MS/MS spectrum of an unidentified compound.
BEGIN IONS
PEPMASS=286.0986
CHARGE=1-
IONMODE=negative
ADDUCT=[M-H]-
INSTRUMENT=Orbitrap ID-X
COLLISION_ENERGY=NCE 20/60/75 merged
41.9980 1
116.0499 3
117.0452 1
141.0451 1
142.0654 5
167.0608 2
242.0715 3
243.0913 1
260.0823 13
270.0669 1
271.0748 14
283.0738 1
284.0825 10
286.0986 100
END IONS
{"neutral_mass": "287.1059", "precursor_ion": "C18H12N3O-", "fragments": "271.0748 C17H9N3O-, 260.0823 C16H10N3O-, 142.0654 C10H8N-", "neutral_losses": "C2H2 (acetylene) to 260.0823", "formula": "C18H13N3O", "rdbe": "14", "class": "Indoles and derivatives", "np_class": "Alkaloids; Tryptophan alkaloids", "groups": "benzene ring; pyridine; indole", "smiles": "C1Cn2c(cc3ccncc3c2=O)-c2[nH]c3ccccc3c21", "name": "Parvine", "reported_from": "Sarcocephalus latifolius, Sarcocephalus pobeguinii, Nauclea parva, Nauclea orientalis"}
